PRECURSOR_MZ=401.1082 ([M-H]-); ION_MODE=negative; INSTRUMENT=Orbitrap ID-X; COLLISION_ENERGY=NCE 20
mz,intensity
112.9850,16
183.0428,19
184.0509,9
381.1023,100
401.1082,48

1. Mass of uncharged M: 402.1162
2. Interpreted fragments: 381.1023 C19H17N4O3S-, 184.0509 C10H6N3O-, 183.0428 C10H5N3O-
3. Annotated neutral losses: FH (hydrogen fluoride) to 381.1023
4. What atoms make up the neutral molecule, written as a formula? C19H19FN4O3S
5. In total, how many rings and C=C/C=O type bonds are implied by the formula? 12
6. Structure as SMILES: CNS(=O)(=O)c1cccc(C(C)NC(=O)c2cn[nH]c2-c2ccccc2F)c1
